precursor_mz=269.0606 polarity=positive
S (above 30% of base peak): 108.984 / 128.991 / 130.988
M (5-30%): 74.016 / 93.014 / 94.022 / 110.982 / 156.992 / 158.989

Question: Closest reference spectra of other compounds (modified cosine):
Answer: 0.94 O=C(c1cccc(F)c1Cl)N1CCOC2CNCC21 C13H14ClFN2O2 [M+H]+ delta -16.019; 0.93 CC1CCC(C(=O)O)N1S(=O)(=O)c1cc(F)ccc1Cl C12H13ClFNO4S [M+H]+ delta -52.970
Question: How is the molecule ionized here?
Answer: [M+H]+
Question: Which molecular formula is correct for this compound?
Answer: C11H10ClFN4O
Question: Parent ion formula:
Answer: C11H11ClFN4O+
Question: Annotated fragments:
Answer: 128.991 C6H3ClF+, 108.984 C6H2Cl+, 94.022 C6H3F+, 93.014 C6H2F+
Question: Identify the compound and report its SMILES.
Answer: Cc1nc(NC(=O)c2ccc(F)c(Cl)c2)n(C)n1
Question: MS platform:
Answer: Bruker timsTOF Pro 2
Question: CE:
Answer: 60 eV
Question: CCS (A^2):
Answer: 157.9
